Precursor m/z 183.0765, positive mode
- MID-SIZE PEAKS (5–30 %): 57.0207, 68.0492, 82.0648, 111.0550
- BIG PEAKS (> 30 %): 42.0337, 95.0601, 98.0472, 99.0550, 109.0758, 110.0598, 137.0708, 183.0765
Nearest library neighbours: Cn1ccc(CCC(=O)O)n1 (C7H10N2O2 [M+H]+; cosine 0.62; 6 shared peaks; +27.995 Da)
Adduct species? [M+H]+
Exact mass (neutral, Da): 182.0691
Which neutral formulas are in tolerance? C8H10N2O3 (+0.4 ppm), C6H12F2N2S (+1.6 ppm)
Formula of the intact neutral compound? C8H10N2O3
State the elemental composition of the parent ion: C8H11N2O3+
In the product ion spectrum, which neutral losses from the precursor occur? CH2O2 (formic acid (or H2O + CO)) to 137.0708
SMILES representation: Cn1cc(OC2(C(=O)O)CC2)cn1
Instrument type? Orbitrap ID-X
Collision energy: NCE 30
